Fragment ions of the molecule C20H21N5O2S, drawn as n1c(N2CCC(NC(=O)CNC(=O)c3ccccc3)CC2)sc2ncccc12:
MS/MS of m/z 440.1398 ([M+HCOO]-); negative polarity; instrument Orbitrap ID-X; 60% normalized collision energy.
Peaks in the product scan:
41.9979 0.155 CNO-; 44.9976 0.129; 116.0496 0.342; 134.0601 0.164; 150.0119 0.867; 160.0391 1.000; 231.1121 0.285
